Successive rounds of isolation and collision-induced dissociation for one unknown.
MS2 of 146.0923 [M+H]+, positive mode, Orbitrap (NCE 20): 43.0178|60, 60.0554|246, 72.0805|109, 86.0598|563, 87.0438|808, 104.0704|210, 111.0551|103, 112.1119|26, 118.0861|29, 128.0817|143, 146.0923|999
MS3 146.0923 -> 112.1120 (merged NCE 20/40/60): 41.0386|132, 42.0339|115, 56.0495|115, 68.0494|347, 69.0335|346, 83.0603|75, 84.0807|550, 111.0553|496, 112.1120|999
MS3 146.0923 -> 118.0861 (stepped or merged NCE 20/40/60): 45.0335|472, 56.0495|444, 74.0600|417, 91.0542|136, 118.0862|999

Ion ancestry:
C5H12N3O2+ -(N2)-> C5H12NO2+
1. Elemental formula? C5H11N3O2
2. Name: 4-Guanidinobutyric acid
3. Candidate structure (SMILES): NC(N)=NCCCC(=O)O
4. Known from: Arctium lappa
